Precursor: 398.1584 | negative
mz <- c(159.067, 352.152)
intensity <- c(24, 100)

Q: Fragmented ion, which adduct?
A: [M+HCOO]-
Q: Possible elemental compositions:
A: C17H19N7O2 (+0.5 ppm), C15H28ClNO6 (-0.9 ppm), C22H21F2NO (+3.0 ppm), C22H24FNS (-3.3 ppm), C16H23N3O6 (+4.3 ppm); 27 CHNOPSFCl formulas within 5 ppm
Q: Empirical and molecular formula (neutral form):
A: C17H19N7O2
Q: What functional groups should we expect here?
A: amide; benzene ring; pyrazole
Q: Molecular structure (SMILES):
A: O=C(Cc1ccc(-n2cnnn2)cc1)Nc1cnn(CC2CCCO2)c1
Q: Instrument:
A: Orbitrap ID-X
Q: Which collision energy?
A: NCE 15%
